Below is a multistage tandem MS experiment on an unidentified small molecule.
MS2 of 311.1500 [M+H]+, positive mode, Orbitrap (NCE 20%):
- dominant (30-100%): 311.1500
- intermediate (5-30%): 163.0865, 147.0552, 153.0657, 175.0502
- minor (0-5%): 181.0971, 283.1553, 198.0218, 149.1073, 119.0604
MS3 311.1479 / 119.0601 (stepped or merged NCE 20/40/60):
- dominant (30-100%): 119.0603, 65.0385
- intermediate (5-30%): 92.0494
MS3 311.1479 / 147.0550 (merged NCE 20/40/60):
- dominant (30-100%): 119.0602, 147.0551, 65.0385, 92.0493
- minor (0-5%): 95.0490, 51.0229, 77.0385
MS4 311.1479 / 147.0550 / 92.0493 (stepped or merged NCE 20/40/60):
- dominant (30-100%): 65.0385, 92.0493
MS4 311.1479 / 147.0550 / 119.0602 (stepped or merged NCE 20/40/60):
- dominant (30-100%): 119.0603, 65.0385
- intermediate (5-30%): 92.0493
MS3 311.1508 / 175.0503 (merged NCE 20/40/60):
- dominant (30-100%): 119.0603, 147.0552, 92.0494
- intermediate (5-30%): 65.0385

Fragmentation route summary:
C17H19N4O2+, minus C10H12N2O2 gives C7H7N2+
C17H19N4O2+, minus C9H12N2O gives C8H7N2O+, minus C2HNO gives C6H6N+
C17H19N4O2+, minus C9H12N2O gives C8H7N2O+, minus CO gives C7H7N2+
C17H19N4O2+, minus C8H12N2 gives C9H7N2O2+
- What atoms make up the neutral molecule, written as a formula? C17H18N4O2
- Structure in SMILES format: CCn1nc(C2CC2)cc1C(=O)N1CC(=O)Nc2ccccc21
- Library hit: 4-(3-cyclopropyl-1-ethyl-1H-pyrazole-5-carbonyl)-1,2,3,4-tetrahydroquinoxalin-2-one
